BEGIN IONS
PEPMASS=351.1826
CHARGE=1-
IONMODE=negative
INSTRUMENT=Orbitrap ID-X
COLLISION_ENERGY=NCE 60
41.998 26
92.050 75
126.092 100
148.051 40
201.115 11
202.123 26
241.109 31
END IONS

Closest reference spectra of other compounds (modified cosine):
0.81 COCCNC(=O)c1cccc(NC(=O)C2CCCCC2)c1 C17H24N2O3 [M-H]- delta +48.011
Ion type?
[M-H]-
Based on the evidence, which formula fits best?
C20H24N4O2
Which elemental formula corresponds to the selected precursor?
C20H23N4O2-
Sum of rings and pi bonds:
11
Annotation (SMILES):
O=C(Nc1cc2n(n1)CCC2)c1cccc(NC(=O)C2CCCCC2)c1
